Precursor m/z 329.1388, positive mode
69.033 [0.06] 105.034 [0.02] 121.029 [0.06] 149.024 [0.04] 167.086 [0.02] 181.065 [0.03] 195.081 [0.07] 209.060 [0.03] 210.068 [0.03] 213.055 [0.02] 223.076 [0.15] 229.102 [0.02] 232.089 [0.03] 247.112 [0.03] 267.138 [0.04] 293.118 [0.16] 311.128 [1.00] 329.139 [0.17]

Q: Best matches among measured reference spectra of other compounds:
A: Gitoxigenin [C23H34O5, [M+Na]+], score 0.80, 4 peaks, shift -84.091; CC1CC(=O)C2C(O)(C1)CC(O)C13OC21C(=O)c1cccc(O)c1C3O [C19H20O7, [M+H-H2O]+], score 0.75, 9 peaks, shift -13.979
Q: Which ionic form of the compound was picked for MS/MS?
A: [M+H]+
Q: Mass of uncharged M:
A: 328.1311
Q: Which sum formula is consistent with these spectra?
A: C19H20O5
Q: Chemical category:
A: Benzenoids / Tetralins
Q: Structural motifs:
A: ketone, phenol, alcohol, benzene ring
Q: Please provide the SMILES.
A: CC1CC(=O)C2=C(CCC3(O)C2C(=O)c2cccc(O)c2C3O)C1
Q: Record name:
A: Panglimycin C
Q: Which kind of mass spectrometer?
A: Orbitrap ID-X
Q: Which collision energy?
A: stepped or merged NCE 15/20/60
